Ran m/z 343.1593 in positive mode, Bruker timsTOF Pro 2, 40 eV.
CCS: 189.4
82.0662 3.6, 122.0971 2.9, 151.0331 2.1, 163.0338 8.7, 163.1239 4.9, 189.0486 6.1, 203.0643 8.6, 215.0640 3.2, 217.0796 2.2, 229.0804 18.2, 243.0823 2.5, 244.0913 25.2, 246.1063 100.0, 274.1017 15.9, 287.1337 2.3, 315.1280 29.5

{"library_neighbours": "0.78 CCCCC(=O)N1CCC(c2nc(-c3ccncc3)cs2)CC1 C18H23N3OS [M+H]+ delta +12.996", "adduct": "[M+H]+", "formula": "C18H22N4OS", "fragments": "315.1280 C16H19N4OS+, 274.1017 C14H16N3OS+, 246.1063 C13H16N3S+, 244.0913 C13H14N3S+, 229.0804 C13H13N2S+, 203.0643 C11H11N2S+, 189.0486 C10H9N2S+, 163.0338 C8H7N2S+", "neutral_losses": "C2H4 (ethylene) to 315.1280", "smiles": "c1(-c2csc(C3CCN(C(=O)C4(N)CCC4)CC3)n2)ccncc1"}
